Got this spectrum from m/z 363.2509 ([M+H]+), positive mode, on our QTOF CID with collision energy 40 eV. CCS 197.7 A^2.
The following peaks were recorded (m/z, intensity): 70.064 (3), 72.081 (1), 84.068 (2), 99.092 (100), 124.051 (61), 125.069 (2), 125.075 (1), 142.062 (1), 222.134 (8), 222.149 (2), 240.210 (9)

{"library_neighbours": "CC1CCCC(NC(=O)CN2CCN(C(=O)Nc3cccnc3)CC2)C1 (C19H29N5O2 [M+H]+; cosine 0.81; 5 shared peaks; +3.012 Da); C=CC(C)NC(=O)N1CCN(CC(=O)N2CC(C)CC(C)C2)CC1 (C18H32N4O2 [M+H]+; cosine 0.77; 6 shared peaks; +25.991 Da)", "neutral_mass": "362.2430", "formula": "C18H30N6O2", "fragments": "222.134 C10H16N5O+, 124.051 C5H6N3O+, 99.092 C5H11N2+", "smiles": "CC1CC(C)CN(C(=O)CN2CCN(C(=O)Nc3ccnn3C)CC2)C1"}
